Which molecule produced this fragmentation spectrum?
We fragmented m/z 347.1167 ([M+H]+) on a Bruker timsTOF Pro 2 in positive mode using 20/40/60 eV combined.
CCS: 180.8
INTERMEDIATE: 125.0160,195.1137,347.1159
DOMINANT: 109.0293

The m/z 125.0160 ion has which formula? C7H6Cl+. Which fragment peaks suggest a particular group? 125.0160 = chlorobenzyl. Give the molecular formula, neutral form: C18H19ClN2O3. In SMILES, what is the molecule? Cc1occc1C(=O)N1CCN(C(=O)Cc2ccccc2Cl)CC1.
